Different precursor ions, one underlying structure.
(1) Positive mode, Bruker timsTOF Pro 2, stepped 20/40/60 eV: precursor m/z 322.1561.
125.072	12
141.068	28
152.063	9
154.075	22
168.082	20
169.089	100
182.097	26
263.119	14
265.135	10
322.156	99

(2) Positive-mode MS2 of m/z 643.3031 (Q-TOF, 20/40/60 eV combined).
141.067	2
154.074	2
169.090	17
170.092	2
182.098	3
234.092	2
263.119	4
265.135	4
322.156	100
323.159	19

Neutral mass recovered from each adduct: 321.1488 from 322.1561 as [M+H]+, 321.1479 from 643.3031 as [2M+H]+.
{"formula": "C19H19N3O2", "fragments": "from the [M+H]+ precursor, 182.097 C13H12N+; 169.089 C12H11N+; 168.082 C12H10N+; 154.075 C7H10N2O2+; 141.068 C6H9N2O2+", "smiles": "Cn1c(CNc2ccc(-c3ccccc3)cc2)cc(=O)n(C)c1=O"}
